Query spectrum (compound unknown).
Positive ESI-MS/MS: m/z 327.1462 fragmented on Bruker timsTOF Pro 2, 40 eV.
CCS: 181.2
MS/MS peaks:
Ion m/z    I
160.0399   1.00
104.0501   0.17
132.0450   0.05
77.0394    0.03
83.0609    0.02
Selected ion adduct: [M+H]+
What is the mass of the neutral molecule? 326.1379
Formula, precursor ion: C17H19N4O3+
Which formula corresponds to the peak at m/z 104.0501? C7H6N+
For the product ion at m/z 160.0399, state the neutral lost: C8H13N3O
Elemental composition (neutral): C17H18N4O3
In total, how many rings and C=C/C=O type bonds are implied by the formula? 11
Which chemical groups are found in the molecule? amide, alcohol, benzene ring, pyrazole
Enter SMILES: Cc1cnn(C2C(O)CC2NC(=O)c2ccc3nc(C)oc3c2)c1
